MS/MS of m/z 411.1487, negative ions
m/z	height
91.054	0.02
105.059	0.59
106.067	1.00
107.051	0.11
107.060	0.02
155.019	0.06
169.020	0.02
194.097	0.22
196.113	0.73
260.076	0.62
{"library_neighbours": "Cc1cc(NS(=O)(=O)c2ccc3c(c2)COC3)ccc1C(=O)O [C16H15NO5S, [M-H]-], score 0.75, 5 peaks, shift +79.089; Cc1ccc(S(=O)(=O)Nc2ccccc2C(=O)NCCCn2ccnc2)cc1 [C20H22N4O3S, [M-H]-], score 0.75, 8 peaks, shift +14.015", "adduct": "[M-H]-", "formula": "C21H24N4O3S", "rdbe": "12", "smiles": "Cc1ccc(N(CCC(=O)Nc2cnn(C)c2)S(=O)(=O)c2ccc(C)cc2)cc1", "instrument": "Bruker timsTOF Pro 2", "collision_energy": "60 eV", "ccs": "194.3"}
